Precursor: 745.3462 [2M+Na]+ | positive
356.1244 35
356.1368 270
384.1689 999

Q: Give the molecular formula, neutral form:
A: C22H23N3O2
Q: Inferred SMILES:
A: COc1ccc(C2(C(=O)NCc3nccn3-c3ccccc3)CCC2)cc1
Q: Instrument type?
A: Bruker timsTOF Pro 2
Q: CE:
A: 60 eV
Q: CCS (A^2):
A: 277.7
